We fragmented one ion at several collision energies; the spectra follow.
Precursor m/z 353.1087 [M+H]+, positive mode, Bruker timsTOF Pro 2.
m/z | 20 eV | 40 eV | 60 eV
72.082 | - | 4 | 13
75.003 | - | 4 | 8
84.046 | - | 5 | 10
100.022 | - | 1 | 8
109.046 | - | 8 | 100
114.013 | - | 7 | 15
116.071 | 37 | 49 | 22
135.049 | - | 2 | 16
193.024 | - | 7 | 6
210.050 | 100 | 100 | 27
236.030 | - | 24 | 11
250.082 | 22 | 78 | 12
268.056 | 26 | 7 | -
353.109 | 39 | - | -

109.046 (C7H6F+) becomes the base peak at high energy, while 210.050 (C9H9FN3S+) holds that role at low energy.
{"fragments": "250.082 C12H13FN3S+; 236.030 C10H7FN3OS+; 210.050 C9H9FN3S+; 116.071 C5H10NO2+; 109.046 C7H6F+; 72.082 C4H10N+", "formula": "C15H17FN4O3S", "smiles": "COC(=O)NC(C)(C)C(=O)Nc1nnc(Cc2cccc(F)c2)s1"}
